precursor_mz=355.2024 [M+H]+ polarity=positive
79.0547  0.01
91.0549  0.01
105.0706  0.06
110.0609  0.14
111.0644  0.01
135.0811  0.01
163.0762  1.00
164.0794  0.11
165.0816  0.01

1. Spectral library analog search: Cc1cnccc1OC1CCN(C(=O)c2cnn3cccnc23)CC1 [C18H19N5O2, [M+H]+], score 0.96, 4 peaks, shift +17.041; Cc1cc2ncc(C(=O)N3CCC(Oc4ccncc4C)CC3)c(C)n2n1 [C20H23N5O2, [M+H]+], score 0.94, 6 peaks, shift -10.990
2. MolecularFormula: C21H26N2O3
3. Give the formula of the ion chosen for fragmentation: C21H27N2O3+
4. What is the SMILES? COc1c(C)cc(C(=O)N2CCC(Oc3ccncc3C)CC2)cc1C
5. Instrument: Bruker timsTOF Pro 2
6. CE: 40 eV
7. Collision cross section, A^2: 202.0
